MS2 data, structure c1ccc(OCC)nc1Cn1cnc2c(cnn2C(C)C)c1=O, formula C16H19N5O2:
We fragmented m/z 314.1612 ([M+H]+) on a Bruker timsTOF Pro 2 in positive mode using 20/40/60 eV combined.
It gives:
80.050; 510 [C5H6N+] | 81.034; 76 | 91.055; 20 | 108.045; 330 [C6H6NO+] | 110.036; 89 |
136.076; 95 [C8H10NO+] | 226.073; 36 [C11H8N5O+] | 244.083; 108 [C11H10N5O2+] | 268.120; 33 [C14H14N5O+] | 272.115; 28 [C13H14N5O2+] |
286.131; 328 [C14H16N5O2+] | 314.162; 999 [C16H20N5O2+]
